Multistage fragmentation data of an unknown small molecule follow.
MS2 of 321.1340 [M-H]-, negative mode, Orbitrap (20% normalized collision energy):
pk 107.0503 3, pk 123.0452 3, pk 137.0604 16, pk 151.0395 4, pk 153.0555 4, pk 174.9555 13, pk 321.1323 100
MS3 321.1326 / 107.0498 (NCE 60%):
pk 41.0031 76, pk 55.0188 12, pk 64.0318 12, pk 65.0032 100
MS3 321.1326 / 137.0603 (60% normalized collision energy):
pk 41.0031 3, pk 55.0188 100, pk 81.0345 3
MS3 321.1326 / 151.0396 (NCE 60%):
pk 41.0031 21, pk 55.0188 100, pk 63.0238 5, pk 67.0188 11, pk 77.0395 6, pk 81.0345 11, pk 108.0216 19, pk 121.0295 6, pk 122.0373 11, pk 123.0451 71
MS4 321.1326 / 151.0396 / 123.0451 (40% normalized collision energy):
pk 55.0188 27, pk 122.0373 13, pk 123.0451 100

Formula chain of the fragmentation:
C17H21O6-, minus C10H14O5 gives C7H7O-
C17H21O6-, minus C9H12O4 gives C8H9O2-
C17H21O6-, minus C9H14O3 gives C8H7O3-, minus CO gives C7H7O2-
FORMULA	C17H22O6
CLASS	Benzene and substituted derivatives / Xylenes
SMILES	COC1(C)C(O)C(=O)C(C)=C(Oc2cc(C)cc(O)c2C)C1O
